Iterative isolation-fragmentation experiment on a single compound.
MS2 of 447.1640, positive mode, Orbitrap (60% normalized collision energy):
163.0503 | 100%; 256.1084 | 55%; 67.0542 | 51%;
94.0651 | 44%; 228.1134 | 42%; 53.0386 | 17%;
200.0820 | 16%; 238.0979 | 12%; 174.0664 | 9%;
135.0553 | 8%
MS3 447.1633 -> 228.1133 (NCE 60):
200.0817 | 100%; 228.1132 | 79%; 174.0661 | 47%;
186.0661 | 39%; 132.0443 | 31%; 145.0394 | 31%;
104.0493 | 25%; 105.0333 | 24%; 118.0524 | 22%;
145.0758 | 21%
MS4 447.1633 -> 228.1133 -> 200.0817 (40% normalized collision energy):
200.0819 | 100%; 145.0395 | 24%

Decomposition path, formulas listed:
C22H22F3N4O3+ -(C9H8F3NO2)-> C13H14N3O+ -(C2H4)-> C11H10N3O+
adduct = [M+H]+
formula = C22H21F3N4O3
smiles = COc1ccc(C(F)(F)F)cc1NC(=O)C1CCCN(c2ccc(-c3ccco3)nn2)C1
